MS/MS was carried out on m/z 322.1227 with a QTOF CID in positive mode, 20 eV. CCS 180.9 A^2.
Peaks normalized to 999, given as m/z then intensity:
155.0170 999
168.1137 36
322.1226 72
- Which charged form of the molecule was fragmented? [M+H]+
- Monoisotopic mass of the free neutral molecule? 321.1147
- Formula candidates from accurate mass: C9H18F3N3O6 (+2.0 ppm), C15H19N3O3S (+2.2 ppm), C18H15F4N (+4.2 ppm), C13H16FN7S (-5.5 ppm); 53 CHNOPSFCl formulas within 10 ppm
- Elemental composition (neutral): C15H19N3O3S
- Fragmentation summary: 168.1137 C8H14N3O+; 155.0170 C7H7O2S+
- Assigned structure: Cc1noc(C2CCCN(Cc3cc(C(=O)O)sc3C)C2)n1
- Which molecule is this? 5-methyl-4-{[3-(3-methyl-1,2,4-oxadiazol-5-yl)piperidin-1-yl]methyl}thiophene-2-carboxylic acid
